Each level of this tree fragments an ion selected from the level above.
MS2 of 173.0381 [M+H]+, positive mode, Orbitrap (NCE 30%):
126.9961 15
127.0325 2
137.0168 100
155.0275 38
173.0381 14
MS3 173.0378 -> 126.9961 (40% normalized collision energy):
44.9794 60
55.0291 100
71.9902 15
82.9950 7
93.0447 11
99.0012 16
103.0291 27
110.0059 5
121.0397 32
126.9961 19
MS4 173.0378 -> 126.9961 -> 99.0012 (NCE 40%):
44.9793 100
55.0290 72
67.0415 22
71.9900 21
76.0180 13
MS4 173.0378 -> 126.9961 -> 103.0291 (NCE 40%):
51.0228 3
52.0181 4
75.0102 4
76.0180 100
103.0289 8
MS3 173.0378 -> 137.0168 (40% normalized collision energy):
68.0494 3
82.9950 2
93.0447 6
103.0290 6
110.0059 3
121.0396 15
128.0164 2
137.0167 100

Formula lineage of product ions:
C6H9N2O2S+ -(C2H6O)-> C4H3N2OS+ -(CO)-> C3H3N2S+
C6H9N2O2S+ -(H4O2)-> C6H5N2S+
Formula: C6H8N2O2S
Smiles: CCNc1scnc1C(=O)O
